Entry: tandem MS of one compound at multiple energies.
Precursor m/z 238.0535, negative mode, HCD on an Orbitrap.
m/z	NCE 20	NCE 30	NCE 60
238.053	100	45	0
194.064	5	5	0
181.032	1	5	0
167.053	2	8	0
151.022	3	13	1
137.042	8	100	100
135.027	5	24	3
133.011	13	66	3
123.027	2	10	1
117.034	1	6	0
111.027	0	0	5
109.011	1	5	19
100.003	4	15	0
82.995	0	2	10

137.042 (C8H9S-) becomes the base peak at high energy, while 238.053 (C11H12NO3S-) holds that role at low energy.
Adduct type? [M-H]-. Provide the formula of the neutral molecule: C11H13NO3S. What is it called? 2-(4,5,6,7-tetrahydro-1-benzothiophen-2-ylformamido)acetic acid. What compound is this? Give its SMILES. O=C(O)CNC(=O)c1cc2c(s1)CCCC2.
